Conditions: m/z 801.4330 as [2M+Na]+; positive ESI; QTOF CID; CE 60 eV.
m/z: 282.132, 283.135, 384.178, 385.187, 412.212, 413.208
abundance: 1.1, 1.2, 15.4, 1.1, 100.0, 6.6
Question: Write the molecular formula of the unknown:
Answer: C23H27N5O
Question: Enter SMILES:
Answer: Cc1cc(C)nc(-n2nc(C)c(CC(=O)NC3(c4ccccc4)CCC3)c2C)n1
